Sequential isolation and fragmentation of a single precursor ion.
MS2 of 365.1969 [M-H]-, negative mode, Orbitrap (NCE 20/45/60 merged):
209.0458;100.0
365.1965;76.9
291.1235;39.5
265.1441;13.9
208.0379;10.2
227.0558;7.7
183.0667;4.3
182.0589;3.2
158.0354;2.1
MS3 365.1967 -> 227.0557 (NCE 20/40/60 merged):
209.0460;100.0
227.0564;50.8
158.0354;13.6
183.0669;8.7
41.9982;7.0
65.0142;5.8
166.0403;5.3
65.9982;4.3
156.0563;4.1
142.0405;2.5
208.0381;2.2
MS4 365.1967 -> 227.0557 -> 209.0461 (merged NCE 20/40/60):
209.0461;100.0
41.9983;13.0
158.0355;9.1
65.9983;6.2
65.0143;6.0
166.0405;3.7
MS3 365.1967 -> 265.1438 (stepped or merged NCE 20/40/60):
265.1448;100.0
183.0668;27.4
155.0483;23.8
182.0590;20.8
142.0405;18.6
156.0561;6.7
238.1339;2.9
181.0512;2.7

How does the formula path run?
C21H25N4O2- -(C10H18)-> C11H7N4O2- -(H2O)-> C11H5N4O-
C21H25N4O2- -(C5H8O2)-> C16H17N4-
Question: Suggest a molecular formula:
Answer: C21H26N4O2
Question: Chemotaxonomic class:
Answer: Benzodiazines
Question: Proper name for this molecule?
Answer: butan-2-yl 2-amino-1-cyclohexylpyrrolo[3,2-b]quinoxaline-3-carboxylate
Question: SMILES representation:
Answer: CCC(C)OC(=O)c1c(N)n(C2CCCCC2)c2nc3ccccc3nc12
